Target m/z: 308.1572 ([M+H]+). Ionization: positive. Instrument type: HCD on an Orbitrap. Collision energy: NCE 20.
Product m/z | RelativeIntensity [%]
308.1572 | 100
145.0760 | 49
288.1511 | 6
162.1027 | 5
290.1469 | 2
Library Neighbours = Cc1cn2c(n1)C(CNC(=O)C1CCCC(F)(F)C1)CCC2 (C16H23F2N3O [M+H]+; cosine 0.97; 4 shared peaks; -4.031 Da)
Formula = C16H19F2N3O
Fragments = 288.1511 C16H19FN3O+, 162.1027 C9H12N3+, 145.0760 C9H9N2+
Smiles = O=C(NCCc1nc2ccccc2[nH]1)C1CCCC(F)(F)C1
